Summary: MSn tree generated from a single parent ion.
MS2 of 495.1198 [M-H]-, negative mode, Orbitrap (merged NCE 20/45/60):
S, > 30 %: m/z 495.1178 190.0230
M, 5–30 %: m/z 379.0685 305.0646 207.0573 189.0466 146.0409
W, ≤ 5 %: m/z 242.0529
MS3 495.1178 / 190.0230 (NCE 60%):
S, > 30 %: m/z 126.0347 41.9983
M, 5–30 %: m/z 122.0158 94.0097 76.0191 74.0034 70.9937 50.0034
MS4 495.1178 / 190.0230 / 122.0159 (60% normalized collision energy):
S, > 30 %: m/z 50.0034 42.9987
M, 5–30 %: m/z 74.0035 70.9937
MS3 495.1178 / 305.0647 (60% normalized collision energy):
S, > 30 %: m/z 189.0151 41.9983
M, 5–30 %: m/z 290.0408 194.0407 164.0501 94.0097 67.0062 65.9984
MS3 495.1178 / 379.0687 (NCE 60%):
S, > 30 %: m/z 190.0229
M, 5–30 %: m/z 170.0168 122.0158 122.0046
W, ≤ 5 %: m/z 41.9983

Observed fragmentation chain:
C24H15F4N6O2-, minus C18H12FN3O gives C6H3F3N3O-
Chemical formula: C24H16F4N6O2. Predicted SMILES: Cc1c(NC(=O)c2cc(C(N)=O)nc3cc(F)ccc23)c(C(F)(F)F)nn1Cc1ccc(C#N)cc1.
